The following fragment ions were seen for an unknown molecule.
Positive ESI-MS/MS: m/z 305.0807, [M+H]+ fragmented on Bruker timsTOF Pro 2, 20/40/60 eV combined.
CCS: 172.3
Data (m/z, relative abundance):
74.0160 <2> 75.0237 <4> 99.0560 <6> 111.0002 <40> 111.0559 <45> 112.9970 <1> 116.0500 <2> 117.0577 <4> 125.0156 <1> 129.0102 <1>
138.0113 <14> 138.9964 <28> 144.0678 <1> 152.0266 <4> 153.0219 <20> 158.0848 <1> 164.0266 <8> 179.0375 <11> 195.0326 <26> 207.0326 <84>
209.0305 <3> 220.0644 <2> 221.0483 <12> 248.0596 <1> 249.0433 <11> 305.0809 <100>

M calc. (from [M+H]+): 305.0807 - 1.0073 = 304.0734 Da
70 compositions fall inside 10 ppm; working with C14H13ClN4O2 (+2.4 ppm; RDBE 10).
Interpreting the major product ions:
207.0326 C10H8ClN2O+, loss of C4H6N2O
195.0326 C9H8ClN2O+, loss of C5H6N2O
153.0219 C7H6ClN2+, loss of C7H8N2O2
111.0559 C5H7N2O+, loss of C9H7ClN2O
111.0002 C6H4Cl+, loss of C8H10N4O2
Matched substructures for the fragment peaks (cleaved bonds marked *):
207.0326 *CCc1nnc(-c2cccc(Cl)c2)o1
195.0326 *Cc1nnc(-c2cccc(Cl)c2)o1
111.0559 *CCc1nc(C)no1
111.0002 *c1cccc(Cl)c1
Output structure Cc1noc(CCCc2nnc(-c3cccc(Cl)c3)o2)n1, formula C14H13ClN4O2.
